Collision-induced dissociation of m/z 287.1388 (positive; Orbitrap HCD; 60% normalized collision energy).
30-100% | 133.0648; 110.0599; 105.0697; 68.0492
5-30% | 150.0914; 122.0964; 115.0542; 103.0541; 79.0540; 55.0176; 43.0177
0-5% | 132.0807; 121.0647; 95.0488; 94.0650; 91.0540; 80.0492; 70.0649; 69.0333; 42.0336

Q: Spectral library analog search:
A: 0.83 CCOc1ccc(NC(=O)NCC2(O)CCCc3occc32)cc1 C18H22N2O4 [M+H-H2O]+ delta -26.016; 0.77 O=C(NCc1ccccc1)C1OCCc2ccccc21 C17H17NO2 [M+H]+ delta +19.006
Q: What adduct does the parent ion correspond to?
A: [M+H-H2O]+
Q: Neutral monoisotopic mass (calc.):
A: 304.1423
Q: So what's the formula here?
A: C16H20N2O4
Q: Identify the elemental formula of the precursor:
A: C16H19N2O3+
Q: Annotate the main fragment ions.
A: 150.0914 C9H12NO+, 133.0648 C9H9O+, 122.0964 C8H12N+, 110.0599 C6H8NO+, 105.0697 C8H9+, 79.0540 C6H7+, 68.0492 C4H6N+, 55.0176 C3H3O+
Q: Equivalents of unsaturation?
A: 8
Q: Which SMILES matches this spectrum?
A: Cc1noc(C)c1CC(=O)NCC1(O)CCCc2occc21
Q: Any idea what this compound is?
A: 2-(3,5-dimethyl-1,2-oxazol-4-yl)-N-[(4-hydroxy-4,5,6,7-tetrahydro-1-benzofuran-4-yl)methyl]acetamide
